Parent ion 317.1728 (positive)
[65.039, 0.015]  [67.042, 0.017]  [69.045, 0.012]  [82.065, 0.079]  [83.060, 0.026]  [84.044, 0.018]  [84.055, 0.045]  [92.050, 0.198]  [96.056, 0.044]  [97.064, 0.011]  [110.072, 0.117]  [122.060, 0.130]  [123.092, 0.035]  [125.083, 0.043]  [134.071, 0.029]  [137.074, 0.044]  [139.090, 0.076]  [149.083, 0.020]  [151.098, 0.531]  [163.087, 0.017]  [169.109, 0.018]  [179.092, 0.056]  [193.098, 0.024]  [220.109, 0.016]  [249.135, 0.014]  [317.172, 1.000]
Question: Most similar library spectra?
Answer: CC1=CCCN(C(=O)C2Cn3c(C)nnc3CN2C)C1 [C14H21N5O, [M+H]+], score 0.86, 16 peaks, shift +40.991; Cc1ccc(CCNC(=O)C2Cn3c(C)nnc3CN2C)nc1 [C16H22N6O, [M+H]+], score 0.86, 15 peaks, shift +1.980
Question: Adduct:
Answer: [M+H]+
Question: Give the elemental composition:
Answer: C15H20N6O2
Question: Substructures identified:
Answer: amide, methoxy, tertiary amine, pyridine
Question: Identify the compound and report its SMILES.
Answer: Cc1nnc2n1CC(C(=O)NCc1ccc(OC)cn1)N(C)C2
Question: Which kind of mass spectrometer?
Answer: Bruker timsTOF Pro 2
Question: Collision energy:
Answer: 20/40/60 eV combined
Question: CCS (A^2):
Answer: 172.2
